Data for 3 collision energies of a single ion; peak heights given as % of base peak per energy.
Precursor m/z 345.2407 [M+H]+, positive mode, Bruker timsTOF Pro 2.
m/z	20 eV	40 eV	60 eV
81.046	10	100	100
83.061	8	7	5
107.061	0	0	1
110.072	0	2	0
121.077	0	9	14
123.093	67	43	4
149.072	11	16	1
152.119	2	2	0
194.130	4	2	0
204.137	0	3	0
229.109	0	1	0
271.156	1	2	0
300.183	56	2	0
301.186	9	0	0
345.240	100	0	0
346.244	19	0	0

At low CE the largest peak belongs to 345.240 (C18H29N6O+); by high CE, 81.046 (C4H5N2+) is largest.
Fragments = 300.183 C16H22N5O+, 149.072 C8H9N2O+, 123.093 C7H11N2+, 121.077 C7H9N2+, 81.046 C4H5N2+
Formula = C18H28N6O
Smiles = CCN1C(=O)CC(CNCc2ccnn2C(C)C)C1c1nccn1C
